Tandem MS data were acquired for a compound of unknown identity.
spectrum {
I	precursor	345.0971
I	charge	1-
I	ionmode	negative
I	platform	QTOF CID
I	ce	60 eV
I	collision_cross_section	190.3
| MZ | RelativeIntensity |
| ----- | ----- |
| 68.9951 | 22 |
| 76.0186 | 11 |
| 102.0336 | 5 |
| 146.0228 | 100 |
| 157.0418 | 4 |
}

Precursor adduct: [M-H]-. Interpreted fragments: 146.0228 C6H3F3N-; 76.0186 C5H2N-; 68.9951 CF3-. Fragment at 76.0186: C5H2N-. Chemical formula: C17H13F3N4O. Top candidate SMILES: Cc1c(NC(=O)c2ccc(C(F)(F)F)nc2)cnn1-c1ccccc1.
